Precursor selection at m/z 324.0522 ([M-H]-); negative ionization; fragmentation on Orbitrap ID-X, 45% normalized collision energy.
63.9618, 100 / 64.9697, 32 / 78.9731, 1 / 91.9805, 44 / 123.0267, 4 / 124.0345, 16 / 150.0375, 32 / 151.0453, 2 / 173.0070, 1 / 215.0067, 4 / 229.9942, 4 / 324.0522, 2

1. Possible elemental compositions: C12H14F3NO4S (-0.3 ppm), C10H16F5NOS2 (+0.4 ppm), C12H12ClF4N3O (-3.2 ppm), C15H16FNO2S2 (-3.6 ppm), C11H12FN7S2 (+4.7 ppm); 37 CHNOPSFCl formulas within 5 ppm
2. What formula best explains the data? C15H16FNO2S2
3. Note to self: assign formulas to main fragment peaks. 123.0267 C7H7S-; 91.9805 CH2NO2S-; 64.9697 HO2S-; 63.9618 O2S-
4. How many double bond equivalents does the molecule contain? 8
5. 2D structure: O=S(=O)(Cc1ccc(F)cc1)NCC1(c2cccs2)CC1
